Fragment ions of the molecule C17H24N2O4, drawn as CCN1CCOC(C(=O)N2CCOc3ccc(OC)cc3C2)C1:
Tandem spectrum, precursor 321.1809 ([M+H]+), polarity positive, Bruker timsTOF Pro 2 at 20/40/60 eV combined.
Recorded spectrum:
**STRONG, >30%** 321.1815 [C17H25N2O4+]; 114.0917 [C6H12NO+]
**MEDIUM, 5-30%** 185.1288 [C9H17N2O2+]; 100.0763 [C5H10NO+]; 86.0969 [C5H12N+]; 84.0813 [C5H10N+]
**WEAK, <5%** 208.0971 [C11H14NO3+]; 140.0711 [C7H10NO2+]; 137.0602 [C8H9O2+]; 112.0760 [C6H10NO+]; 98.0605 [C5H8NO+]; 85.0528 [C4H7NO+]
CCS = 176.9
